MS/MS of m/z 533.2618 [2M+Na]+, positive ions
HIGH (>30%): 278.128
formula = C15H17N3O
rdbe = 9
instrument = Bruker timsTOF Pro 2
collision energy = stepped 20/40 eV
ccs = 239.4
